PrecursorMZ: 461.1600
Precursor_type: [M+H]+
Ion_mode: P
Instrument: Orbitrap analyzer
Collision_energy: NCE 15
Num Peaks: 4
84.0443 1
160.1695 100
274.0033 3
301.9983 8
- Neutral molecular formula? C21H30Cl2N2O5
- Class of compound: Amino acids, peptides, and analogues
- Compound: Loxiglumide
- Putative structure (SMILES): C(CC)CCN(CCCOC)C(=O)C(CCC(=O)O)NC(=O)c1ccc(Cl)c(Cl)c1
